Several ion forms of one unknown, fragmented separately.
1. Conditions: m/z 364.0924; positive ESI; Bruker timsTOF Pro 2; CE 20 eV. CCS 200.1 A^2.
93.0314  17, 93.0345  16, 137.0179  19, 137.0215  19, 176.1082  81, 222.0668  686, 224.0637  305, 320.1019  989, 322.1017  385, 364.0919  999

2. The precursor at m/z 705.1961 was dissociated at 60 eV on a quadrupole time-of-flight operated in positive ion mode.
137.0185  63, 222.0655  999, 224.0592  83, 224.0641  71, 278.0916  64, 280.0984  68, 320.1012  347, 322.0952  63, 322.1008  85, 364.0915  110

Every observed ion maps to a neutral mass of 341.1032 from 364.0924 as [M+Na]+; 341.1034 from 705.1961 as [2M+Na]+.
formula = C16H20ClNO5
fragments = from the [2M+Na]+ precursor, 364.0915 C16H20ClNNaO5+, 320.1012 C15H20ClNNaO3+, 278.0916 C13H18ClNNaO2+, 222.0655 C10H14ClNNaO+
smiles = CC(C)COc1ccc(NC(=O)C2(C(=O)O)CCCO2)cc1Cl
